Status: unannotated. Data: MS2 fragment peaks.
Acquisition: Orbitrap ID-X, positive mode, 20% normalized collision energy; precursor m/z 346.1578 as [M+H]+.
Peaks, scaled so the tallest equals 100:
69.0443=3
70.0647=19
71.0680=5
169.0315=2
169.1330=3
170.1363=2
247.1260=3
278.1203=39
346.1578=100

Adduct [M+H]+ -> M = 346.1578 - 1.0073 = 345.1505 Da
30 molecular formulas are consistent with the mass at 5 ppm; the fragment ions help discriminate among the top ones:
C10H19N9O5 -1.1 ppm, 90%
C18H23N3O2S -1.7 ppm, 90%
C15H24FN3O3S -5.0 ppm, 90%
Both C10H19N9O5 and C18H23N3O2S rationalize the MS/MS pattern to the same extent, and the correct formula is C18H23N3O2S (-1.7 ppm, RDBE 9).
With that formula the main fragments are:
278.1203 C15H20NO2S+, loss of C3H4N2
70.0647 C4H8N+, loss of C14H16N2O2S; pyrrolinium (proline/pyrrolidine immonium)
Fragment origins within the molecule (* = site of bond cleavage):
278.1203 *C1CC2CCC(C1)N2S(=O)(=O)c1ccc(C)cc1C
The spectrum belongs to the C18H23N3O2S compound Cc1ccc(S(=O)(=O)N2C3CCC2CC(n2ccnc2)C3)c(C)c1.
